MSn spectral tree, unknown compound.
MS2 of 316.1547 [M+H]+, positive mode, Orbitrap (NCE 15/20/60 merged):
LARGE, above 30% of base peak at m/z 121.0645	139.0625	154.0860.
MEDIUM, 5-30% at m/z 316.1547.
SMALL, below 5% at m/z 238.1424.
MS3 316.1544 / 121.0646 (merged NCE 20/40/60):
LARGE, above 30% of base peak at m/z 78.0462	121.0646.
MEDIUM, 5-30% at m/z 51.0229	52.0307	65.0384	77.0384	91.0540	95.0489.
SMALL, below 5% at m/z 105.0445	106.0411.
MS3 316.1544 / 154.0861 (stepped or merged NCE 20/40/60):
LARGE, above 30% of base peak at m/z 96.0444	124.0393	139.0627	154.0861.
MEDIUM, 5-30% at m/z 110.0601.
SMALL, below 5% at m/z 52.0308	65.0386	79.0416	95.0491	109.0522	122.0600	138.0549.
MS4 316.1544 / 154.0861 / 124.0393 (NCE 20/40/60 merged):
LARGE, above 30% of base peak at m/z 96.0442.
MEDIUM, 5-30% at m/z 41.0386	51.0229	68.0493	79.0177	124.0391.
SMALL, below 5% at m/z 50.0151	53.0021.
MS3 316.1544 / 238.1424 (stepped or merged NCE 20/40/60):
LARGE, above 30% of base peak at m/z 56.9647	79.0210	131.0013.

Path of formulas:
C18H22NO4+, minus C10H13NO3 gives C8H9O+
C18H22NO4+, minus C10H10O2 gives C8H12NO2+, minus C2H6 gives C6H6NO2+
Question: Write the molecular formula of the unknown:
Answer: C18H21NO4
Question: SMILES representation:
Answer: c1(NC(=O)CCc2ccc(OC)cc2)cc(OC)ccc1OC
